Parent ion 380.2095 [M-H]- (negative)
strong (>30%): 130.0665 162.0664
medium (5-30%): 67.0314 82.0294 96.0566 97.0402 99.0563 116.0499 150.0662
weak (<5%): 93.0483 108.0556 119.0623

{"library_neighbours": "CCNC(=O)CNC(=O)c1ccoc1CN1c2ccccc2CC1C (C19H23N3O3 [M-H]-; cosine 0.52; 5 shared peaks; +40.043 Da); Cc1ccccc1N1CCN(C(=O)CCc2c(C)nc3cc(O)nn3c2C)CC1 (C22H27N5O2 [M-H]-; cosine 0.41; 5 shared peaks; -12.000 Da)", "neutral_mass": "381.2165", "candidate_formulas": "C13H29ClFN9O (0.0 ppm), C21H27N5O2 (+0.8 ppm), C18H31ClF3N3 (+2.4 ppm), C18H37ClNO3P (-8.3 ppm); 35 CHNOPSFCl formulas within 10 ppm", "formula": "C21H27N5O2", "smiles": "C1(NC(=O)N2Cc3ccccc3C2C)CCC(=O)NC1c1ccnn1C(C)C", "instrument": "Bruker timsTOF Pro 2", "collision_energy": "60 eV", "ccs": "198.0"}
